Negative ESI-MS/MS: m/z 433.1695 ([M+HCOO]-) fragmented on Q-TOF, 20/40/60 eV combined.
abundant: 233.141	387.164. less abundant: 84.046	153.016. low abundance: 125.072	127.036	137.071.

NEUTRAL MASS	388.1711
CANDIDATE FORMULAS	C20H22F2N4O2 (+0.6 ppm), C19H29FO5S (-1.7 ppm), C16H29N4O3PS (+3.9 ppm), C14H25ClN8O3 (-6.5 ppm), C13H27F2N4O5P (+6.7 ppm); 101 CHNOPSFCl formulas within 10 ppm
FORMULA	C20H22F2N4O2
FRAGMENTS	387.164 C20H21F2N4O2-; 153.016 C8H3F2O-; 127.036 C7H5F2-; 84.046 C4H6NO-
SMILES	Cn1ccnc1C1CN(C(=O)Cc2cc(F)ccc2F)CC1NC(=O)C1CC1
